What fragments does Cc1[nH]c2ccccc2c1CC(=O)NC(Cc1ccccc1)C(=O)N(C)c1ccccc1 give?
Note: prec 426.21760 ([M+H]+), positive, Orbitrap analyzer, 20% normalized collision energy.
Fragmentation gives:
**mid-size peaks** 319.14430 [C20H19N2O2+], 108.08034 [C7H10N+]
**big peaks** 291.14935 [C19H19N2O+], 120.08030 [C8H10N+], 144.08047 [C10H10N+]
